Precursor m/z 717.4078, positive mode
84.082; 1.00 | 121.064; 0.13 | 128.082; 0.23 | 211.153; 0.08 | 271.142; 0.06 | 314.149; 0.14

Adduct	[2M+H]+
Formula	C19H26N4O3
Fragments	314.149 C17H20N3O3+, 128.082 C5H10N3O+, 84.082 C5H10N+
Rdbe	9
Smiles	COc1ccc(CC(=O)N2CCCCC2c2nnc(CN(C)C)o2)cc1
Instrument	Bruker timsTOF Pro 2
Collision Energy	60 eV
Ccs	261.1
